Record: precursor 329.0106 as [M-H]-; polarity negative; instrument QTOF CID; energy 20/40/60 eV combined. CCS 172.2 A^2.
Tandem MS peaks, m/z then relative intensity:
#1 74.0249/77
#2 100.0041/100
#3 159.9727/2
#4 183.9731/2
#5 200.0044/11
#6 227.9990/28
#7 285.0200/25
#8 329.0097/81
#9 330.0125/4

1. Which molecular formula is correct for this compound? C13H12Cl2N2O4
2. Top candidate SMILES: O=C(O)CNC(=O)C1CCN(c2ccc(Cl)c(Cl)c2)C1=O
